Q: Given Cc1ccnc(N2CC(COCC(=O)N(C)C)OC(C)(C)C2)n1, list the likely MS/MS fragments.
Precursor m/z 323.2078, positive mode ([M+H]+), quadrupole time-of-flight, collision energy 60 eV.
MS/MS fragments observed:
mz,intensity,formula
176.1184,43,C10H14N3+
161.0942,24,
160.0873,46,C9H10N3+
148.0873,79,C8H10N3+
134.0717,36,C7H8N3+
122.0716,86,C6H8N3+
110.0718,29,C5H8N3+
93.0451,100,C5H5N2+
Ion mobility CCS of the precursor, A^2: 174.8
